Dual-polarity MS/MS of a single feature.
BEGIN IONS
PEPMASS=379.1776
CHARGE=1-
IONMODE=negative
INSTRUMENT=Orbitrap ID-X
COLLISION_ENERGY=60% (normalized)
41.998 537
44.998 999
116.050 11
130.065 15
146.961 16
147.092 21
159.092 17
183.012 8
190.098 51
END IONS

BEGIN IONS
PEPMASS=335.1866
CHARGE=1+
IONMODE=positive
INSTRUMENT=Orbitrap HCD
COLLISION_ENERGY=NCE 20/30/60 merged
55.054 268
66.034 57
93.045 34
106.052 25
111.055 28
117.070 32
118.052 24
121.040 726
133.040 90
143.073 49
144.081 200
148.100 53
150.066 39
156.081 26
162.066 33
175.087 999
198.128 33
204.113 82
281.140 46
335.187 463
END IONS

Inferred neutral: 334.1794 from 379.1776 as [M+HCOO]-; 334.1793 from 335.1866 as [M+H]+
FORMULA	C20H22N4O
FRAGMENTS	from the [M+H]+ precursor, 175.087 C10H11N2O+; 144.081 C10H10N+; 133.040 C7H5N2O+; 121.040 C6H5N2O+; 55.054 C4H7+
SMILES	O=C(NCCc1c[nH]c2ccccc12)c1ccc(NCC2CC2)nc1
